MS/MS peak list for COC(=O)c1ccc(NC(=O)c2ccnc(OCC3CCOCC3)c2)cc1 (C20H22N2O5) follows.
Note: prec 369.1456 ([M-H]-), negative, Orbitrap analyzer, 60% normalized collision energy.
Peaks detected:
[93.021, 100][C5H3NO-] [94.029, 58][C5H4NO-] [41.998, 20][CNO-] [96.009, 15] [271.072, 14][C14H11N2O4-] [109.016, 13] [107.037, 9][C6H5NO-] [176.035, 8][C9H6NO3-] [269.056, 7][C14H9N2O4-] [68.014, 6] [192.102, 6][C11H14NO2-] [369.145, 6][C20H21N2O5-] [92.050, 5][C6H6N-] [108.045, 3][C6H6NO-] [84.009, 3] [66.034, 3][C4H4N-]
